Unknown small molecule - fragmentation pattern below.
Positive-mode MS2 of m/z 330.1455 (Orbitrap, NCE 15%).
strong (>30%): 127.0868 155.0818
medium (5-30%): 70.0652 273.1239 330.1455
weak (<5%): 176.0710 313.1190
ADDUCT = [M+H]+
PRECURSOR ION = C17H20N3O4+
FORMULA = C17H19N3O4
GROUPS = amide; primary amine; benzene ring; pyrrolidine
SMILES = Cc1cc(=O)oc2cc(NC(=O)C3CCCN3C(=O)CN)ccc12
